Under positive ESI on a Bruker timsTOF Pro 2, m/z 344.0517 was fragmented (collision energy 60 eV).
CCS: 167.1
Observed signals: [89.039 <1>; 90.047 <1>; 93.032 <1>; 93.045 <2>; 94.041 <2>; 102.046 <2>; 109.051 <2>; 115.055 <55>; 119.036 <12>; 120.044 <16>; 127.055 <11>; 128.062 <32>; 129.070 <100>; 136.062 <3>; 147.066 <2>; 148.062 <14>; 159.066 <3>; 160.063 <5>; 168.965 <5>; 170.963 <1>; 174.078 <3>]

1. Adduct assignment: [M+H]+
2. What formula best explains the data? C15H14BrN5
3. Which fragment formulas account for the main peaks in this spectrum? 129.070 C10H9+, 128.062 C10H8+, 115.055 C9H7+
4. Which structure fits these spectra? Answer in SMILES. Brc1ccccc1C1CCCN1c1ncnc2[nH]ncc12
